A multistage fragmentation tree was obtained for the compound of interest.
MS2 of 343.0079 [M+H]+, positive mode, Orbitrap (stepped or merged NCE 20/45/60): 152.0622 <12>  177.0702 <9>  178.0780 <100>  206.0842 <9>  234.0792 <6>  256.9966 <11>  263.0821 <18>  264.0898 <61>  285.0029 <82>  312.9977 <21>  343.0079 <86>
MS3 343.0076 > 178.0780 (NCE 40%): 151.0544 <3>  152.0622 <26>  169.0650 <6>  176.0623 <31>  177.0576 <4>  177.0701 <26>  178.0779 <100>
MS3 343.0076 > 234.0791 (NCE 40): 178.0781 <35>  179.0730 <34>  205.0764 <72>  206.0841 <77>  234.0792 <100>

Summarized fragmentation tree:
C16H12BrN2O2+ -(CH2BrO)-> C15H10N2O+
Question: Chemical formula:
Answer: C16H11BrN2O2
Question: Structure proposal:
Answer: n1[nH]c(-c2ccc3c(c2)OCO3)cc1-c1cccc(Br)c1
